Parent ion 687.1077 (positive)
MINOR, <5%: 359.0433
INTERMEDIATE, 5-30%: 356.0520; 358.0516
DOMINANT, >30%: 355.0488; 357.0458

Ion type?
[2M+Na]+
Formula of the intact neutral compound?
C13H17ClN2O4S
Report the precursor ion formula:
C26H34Cl2N4NaO8S2+
Which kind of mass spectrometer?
Bruker timsTOF Pro 2
Energy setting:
stepped 20/40/60 eV
Collision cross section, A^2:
248.4
